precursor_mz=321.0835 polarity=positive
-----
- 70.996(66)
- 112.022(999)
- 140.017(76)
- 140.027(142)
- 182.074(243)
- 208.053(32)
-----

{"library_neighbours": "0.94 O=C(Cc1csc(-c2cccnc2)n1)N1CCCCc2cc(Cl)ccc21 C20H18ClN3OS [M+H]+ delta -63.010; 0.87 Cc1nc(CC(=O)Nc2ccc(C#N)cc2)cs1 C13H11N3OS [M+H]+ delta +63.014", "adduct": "[M+H]+", "neutral_mass": "320.0750", "candidate_formulas": "C16H17ClN2OS (+3.8 ppm), C13H12F4N2O3 (-6.8 ppm), C14H16F3O3P (-8.4 ppm), C10H16N4O6S (-8.8 ppm); 80 CHNOPSFCl formulas within 10 ppm", "formula": "C16H17ClN2OS", "fragments": "208.053 C11H11ClNO+; 182.074 C10H13ClN+; 140.027 C7H7ClN+; 140.017 C6H6NOS+; 112.022 C5H6NS+", "groups": "amide; benzene ring; thiazole; aryl chloride", "smiles": "Cc1nc(CC(=O)N2CC(C)(C)c3c(Cl)cccc32)cs1", "instrument": "Bruker timsTOF Pro 2", "collision_energy": "40 eV", "ccs": "176.1"}
